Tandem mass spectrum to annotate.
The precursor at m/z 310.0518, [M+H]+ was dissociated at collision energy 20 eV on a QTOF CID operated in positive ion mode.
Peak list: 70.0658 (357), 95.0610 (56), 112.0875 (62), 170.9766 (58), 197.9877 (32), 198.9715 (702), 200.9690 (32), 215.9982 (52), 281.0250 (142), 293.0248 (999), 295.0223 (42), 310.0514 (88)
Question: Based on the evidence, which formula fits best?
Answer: C14H13Cl2N3O
Question: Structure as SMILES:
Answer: NC1(c2noc(C=Cc3cc(Cl)ccc3Cl)n2)CCC1
